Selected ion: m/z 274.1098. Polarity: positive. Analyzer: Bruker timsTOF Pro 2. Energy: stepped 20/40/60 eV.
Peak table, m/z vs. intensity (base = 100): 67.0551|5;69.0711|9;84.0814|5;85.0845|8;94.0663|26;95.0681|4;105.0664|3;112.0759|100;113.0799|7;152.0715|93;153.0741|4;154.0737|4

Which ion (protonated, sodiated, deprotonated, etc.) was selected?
[M+H-NH3]+
Formulas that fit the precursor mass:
C12H22N2O4S (-3.3 ppm), C12H19F5O2 (-5.0 ppm), C20H18O2 (-5.5 ppm), C17H19FO3 (-9.5 ppm); 29 CHNOPSFCl formulas within 10 ppm
Empirical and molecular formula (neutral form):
C12H22N2O4S
Diagnostic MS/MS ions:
84.0814 = tetrahydropyridinium (piperidine type)
Resolved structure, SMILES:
CC(C)CS(=O)(=O)CC(=O)N1CCCC(C(N)=O)C1
Compound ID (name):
1-[2-(2-methylpropanesulfonyl)acetyl]piperidine-3-carboxamide
